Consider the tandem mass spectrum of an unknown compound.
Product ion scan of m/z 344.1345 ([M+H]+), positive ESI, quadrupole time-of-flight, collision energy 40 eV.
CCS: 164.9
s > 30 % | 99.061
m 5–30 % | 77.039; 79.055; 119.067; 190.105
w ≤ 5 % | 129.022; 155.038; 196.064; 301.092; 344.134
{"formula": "C16H20ClF2N3O", "name": "1-(3-chloropyridin-2-yl)-4-[1-(difluoromethyl)cyclopentanecarbonyl]piperazine", "smiles": "C(F)(F)C1(C(=O)N2CCN(c3ncccc3Cl)CC2)CCCC1"}
